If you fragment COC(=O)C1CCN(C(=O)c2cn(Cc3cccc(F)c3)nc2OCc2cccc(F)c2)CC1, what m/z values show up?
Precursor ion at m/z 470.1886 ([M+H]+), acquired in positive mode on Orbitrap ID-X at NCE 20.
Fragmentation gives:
m/z | Intensität | Zuordnung
:--- | :--- | :---
109.0443 | 20 | C7H6F+
111.0184 | 11 | 
142.0857 | 20 | C7H12NO2+
170.0807 | 28 | C8H12NO3+
188.0910 | 4 | 
217.0821 | 12 | 
327.0938 | 54 | C18H13F2N2O2+
345.1039 | 65 | 
470.1878 | 100 | C25H26F2N3O4+
